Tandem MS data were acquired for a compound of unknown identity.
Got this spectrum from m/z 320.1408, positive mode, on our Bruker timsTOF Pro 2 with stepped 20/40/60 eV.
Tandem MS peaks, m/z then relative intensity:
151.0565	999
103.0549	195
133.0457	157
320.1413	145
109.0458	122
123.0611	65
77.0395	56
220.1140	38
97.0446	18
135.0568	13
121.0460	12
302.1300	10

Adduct [M+H]+ -> M = 320.1408 - 1.0073 = 319.1335 Da
Against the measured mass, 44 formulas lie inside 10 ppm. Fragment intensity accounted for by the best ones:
C16H18FN3O3 +1.0 ppm, 100%
C13H19F2N3O4 -2.6 ppm, 100%
C9H15F2N9O2 +5.8 ppm, 100%
While C16H18FN3O3 and C13H19F2N3O4 explain an equal share of the peaks, the assignment goes to C16H18FN3O3 (+1.0 ppm, RDBE 9).
Going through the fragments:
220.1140 C13H15FNO+, loss of C3H4N2O2
151.0565 C9H8FO+, loss of C7H11N3O2
133.0457 C9H6F+, loss of C7H13N3O3
123.0611 C8H8F+, loss of C8H11N3O3
109.0458 C7H6F+, loss of C9H13N3O3; fluorobenzyl
Matched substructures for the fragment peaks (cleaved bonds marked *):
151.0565 *C(=O)c1cc(F)ccc1CC
123.0611 *c1cc(F)ccc1CC
109.0458 *Cc1ccc(F)cc1*
Identification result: 2-ethyl-5-fluoro-N-[(3S,4S)-4-(1H-pyrazol-4-yloxy)oxolan-3-yl]benzamide (C16H18FN3O3) with SMILES CCc1ccc(F)cc1C(=O)NC1COCC1Oc1cn[nH]c1.
